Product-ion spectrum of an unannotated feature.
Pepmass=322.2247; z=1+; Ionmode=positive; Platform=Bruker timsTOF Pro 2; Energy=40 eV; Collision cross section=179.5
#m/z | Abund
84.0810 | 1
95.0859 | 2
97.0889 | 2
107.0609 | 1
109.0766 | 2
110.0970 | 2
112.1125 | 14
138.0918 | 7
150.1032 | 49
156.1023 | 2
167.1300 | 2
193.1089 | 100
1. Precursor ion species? [M+H]+
2. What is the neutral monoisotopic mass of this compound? 321.2165
3. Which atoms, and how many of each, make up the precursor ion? C16H28N5O2+
4. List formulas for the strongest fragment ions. 193.1089 C9H13N4O+; 150.1032 C8H12N3+; 138.0918 C8H12NO+; 112.1125 C7H14N+
5. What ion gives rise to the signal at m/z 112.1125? C7H14N+
6. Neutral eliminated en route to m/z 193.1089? C7H15NO
7. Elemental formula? C16H27N5O2
8. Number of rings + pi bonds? 6
9. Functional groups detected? alcohol, aniline nitrogen, urea, pyrrolidine, pyrimidine
10. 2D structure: Cc1cc(CNC(=O)N2CCCC2C(C)(C)O)nc(N(C)C)n1
